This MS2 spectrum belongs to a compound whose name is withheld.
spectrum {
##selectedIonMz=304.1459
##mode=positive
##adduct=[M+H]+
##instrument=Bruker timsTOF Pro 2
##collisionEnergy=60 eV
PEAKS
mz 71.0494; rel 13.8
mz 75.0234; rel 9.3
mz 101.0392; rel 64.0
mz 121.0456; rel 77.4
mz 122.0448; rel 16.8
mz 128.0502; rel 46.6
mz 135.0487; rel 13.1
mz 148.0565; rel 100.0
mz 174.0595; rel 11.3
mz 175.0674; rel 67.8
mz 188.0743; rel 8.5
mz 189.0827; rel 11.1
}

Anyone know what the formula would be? C16H18FN3O2. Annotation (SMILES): Cc1nccn1-c1ccc(F)cc1CNC(=O)C1CCCO1.
